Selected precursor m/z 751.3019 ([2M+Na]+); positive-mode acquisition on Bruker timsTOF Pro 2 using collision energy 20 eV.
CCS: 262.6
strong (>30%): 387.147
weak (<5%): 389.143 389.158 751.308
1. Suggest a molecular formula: C17H24N4O3S
